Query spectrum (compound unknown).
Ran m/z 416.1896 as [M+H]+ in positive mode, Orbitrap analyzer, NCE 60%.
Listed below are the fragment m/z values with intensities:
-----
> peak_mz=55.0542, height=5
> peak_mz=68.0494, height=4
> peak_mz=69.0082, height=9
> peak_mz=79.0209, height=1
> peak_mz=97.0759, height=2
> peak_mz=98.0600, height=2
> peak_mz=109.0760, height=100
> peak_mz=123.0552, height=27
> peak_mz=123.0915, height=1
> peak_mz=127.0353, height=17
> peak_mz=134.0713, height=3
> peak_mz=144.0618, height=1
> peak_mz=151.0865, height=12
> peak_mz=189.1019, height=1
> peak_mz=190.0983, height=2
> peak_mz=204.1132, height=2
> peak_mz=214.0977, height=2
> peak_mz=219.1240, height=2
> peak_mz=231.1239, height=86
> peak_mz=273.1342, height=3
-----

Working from [M+H]+: M = 416.1896 - 1.0073 = 415.1823 Da.
Accurate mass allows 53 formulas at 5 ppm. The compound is C21H23F2N5O2 (+0.8 ppm, 12 rings plus double bonds).
Top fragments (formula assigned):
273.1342 C14H17N4O2+, loss of C7H7F2N
231.1239 C12H15N4O+, loss of C9H9F2NO
151.0865 C8H11N2O+, loss of C13H13F2N3O
127.0353 C7H5F2+, loss of C14H19N5O2
123.0552 C6H7N2O+, loss of C15H17F2N3O
109.0760 C6H9N2+, loss of C15H15F2N3O2
68.0494 C4H6N+, loss of C17H18F2N4O2
Give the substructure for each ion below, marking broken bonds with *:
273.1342 *C(=O)CCc1c(C)nn(-c2nc(=O)c(C)c(C)[nH]2)c1C
231.1239 *Cc1c(C)nn(-c2nc(=O)c(C)c(C)[nH]2)c1C
151.0865 *C(=O)CCc1c(C)nn(*)c1C
127.0353 *Cc1c(F)cccc1F
Hence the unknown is Cc1nn(-c2nc(=O)c(C)c(C)[nH]2)c(C)c1CCC(=O)NCc1c(F)cccc1F, corresponding to C21H23F2N5O2.
